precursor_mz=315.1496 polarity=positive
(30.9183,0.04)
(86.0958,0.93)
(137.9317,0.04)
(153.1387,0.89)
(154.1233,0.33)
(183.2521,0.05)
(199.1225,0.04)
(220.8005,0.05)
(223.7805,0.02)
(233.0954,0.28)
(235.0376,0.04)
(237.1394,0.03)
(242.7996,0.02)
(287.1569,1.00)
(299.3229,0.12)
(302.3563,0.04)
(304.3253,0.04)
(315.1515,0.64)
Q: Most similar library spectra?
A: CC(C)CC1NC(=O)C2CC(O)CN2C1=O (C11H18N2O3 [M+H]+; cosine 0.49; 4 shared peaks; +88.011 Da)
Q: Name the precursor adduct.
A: [M+H]+
Q: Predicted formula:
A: C13H22N4O3S
Q: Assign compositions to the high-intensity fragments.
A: 287.1569 C12H23N4O2S+; 233.0954 C9H17N2O3S+; 154.1233 C9H16NO+; 153.1387 C9H17N2+; 86.0958 C5H12N+
Q: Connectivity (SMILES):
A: CCCN1CCN(S(=O)(=O)c2cnn(C)c2)C(C)(C)C1=O
Q: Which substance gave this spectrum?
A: 3,3-dimethyl-4-[(1-methyl-1H-pyrazol-4-yl)sulfonyl]-1-propylpiperazin-2-one
Q: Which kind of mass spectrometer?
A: Bruker timsTOF Pro 2
Q: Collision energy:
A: 20/40/60 eV combined
Q: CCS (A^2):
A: 257.7
